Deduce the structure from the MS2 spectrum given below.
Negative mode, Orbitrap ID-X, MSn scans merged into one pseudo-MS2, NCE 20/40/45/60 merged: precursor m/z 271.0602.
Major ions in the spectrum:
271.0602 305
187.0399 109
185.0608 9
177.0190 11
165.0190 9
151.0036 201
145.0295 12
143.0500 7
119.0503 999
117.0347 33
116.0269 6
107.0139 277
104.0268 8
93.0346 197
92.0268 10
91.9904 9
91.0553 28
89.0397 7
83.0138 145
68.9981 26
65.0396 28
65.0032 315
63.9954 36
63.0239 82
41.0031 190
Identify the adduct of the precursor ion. [M-H]-
Identify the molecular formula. C15H12O5
Structural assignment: O=C(C=Cc1ccc(O)cc1)c1c(O)cc(O)cc1O
Name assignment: naringenin chalcone
From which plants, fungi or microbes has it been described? Streptomyces venezuelae, Salvia xalapensis and 11 more
